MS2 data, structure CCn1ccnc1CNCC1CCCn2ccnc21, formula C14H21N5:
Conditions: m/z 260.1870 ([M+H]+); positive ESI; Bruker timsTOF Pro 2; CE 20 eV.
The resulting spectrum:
strong (>30%): 109.076 [C6H9N2+] 135.092 [C8H11N2+] 164.119 [C9H14N3+] 260.187 [C14H22N5+]
weak (<5%): 97.077 [C5H9N2+] 126.103 [C6H12N3+] 231.161 [C13H19N4+] 243.162 [C14H19N4+]
